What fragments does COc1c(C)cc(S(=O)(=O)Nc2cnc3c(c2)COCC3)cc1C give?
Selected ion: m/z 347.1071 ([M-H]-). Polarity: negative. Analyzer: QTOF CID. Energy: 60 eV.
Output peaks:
120.0576: 33 = C8H8O- / 136.0527: 24 / 145.0530: 8 / 146.0611: 100 / 195.0698: 6 / 196.0766: 5 / 210.0915: 8 / 211.0994: 28 / 222.0803: 3 / 237.1032: 10
